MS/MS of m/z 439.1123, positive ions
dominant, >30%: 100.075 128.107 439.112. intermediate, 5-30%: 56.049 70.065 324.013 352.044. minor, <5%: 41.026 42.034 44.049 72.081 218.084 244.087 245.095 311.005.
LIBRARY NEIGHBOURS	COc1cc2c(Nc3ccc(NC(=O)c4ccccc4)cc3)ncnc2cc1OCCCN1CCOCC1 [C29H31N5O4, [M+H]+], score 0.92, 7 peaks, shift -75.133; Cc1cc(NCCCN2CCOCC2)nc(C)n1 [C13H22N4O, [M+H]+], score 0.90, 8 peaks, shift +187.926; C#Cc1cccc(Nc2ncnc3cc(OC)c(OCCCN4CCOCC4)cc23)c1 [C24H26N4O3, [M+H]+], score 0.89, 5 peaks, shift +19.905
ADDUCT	[M+H]+
FORMULA	C22H23BrN4O
FRAGMENTS	352.044 C18H15BrN3+, 324.013 C16H11BrN3+, 128.107 C7H14NO+, 100.075 C5H10NO+, 72.081 C4H10N+, 70.065 C4H8N+, 56.049 C3H6N+
NAME	2-(4-bromophenyl)-1-[3-(4-morpholinyl)propyl]-1H-imidazo[1,2-a]benzimidazole
SMILES	Brc1ccc(-c2cn3c4ccccc4nc3n2CCCN2CCOCC2)cc1
INSTRUMENT	Orbitrap ID-X, MSn scans merged into one pseudo-MS2
COLLISION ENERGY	stepped or merged NCE 20/40/45/60
